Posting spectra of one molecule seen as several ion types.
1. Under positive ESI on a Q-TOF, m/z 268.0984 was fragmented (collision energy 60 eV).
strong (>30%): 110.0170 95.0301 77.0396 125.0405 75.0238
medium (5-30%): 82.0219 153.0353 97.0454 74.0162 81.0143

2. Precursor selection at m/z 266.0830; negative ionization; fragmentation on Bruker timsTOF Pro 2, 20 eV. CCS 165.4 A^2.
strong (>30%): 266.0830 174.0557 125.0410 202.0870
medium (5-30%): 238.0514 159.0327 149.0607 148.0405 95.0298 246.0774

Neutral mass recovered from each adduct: 267.0911 from 268.0984 as [M+H]+, 267.0903 from 266.0830 as [M-H]-.
1. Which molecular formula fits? C13H14FNO4
2. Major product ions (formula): from the [M-H]- precursor, 238.0514 C11H9FNO4-, 202.0870 C12H12NO2-, 174.0557 C10H8NO2-, 159.0327 C9H5NO2-, 125.0410 C7H6FO-
3. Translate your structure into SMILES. COc1cccc(C(=O)NC2(C(=O)O)CCC2)c1F
